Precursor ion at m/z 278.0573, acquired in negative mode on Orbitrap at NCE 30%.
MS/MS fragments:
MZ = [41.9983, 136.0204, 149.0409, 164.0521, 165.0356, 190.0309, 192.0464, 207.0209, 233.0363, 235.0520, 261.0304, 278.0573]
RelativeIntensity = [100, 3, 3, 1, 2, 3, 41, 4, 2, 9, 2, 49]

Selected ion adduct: [M-H]-. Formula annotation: C12H10FN3O4. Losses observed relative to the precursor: CHNO (isocyanic acid) to 235.0520. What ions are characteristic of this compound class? 41.9983 = cyanate. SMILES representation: c12cc(F)ccc1OC(C(N)=O)CC21NC(=O)NC1=O. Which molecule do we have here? Fidarestat.
